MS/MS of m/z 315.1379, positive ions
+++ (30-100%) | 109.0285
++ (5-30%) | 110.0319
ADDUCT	[M+H]+
NEUTRAL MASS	314.1300
FORMULA	C14H22N2O4S
GROUPS	amide; sulfonamide; piperidine; furan
SMILES	S(C)(=O)(=O)NCCC1CCCCN1C(=O)c1ccoc1C
INSTRUMENT	Bruker timsTOF Pro 2
COLLISION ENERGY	40 eV
CCS	166.0
